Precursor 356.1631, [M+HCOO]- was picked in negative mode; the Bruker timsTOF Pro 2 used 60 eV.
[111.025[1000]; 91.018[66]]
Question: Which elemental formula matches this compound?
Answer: C15H22FN3O3
Question: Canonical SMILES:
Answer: CC(C)NC(=O)CCNC(=O)NCCOc1cccc(F)c1
